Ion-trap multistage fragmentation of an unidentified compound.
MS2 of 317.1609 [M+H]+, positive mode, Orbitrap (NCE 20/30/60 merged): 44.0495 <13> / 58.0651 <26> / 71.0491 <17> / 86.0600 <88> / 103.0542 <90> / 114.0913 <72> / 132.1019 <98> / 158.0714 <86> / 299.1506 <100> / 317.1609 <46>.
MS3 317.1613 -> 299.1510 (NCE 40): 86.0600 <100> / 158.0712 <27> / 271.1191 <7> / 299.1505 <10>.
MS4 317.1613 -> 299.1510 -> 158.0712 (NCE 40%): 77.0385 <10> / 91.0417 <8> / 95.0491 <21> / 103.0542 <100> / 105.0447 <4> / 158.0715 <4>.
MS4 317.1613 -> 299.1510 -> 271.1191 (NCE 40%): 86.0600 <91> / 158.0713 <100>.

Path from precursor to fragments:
C16H21N4O3+ -(H2O)-> C16H19N4O2+ -(C7H11NO2)-> C9H8N3+
C16H21N4O3+ -(H2O)-> C16H19N4O2+ -(C2H4)-> C14H15N4O2+
1. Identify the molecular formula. C16H20N4O3
2. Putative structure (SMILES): O=C(Cc1cnn(-c2ccccc2)n1)N1CCOCC1CCO
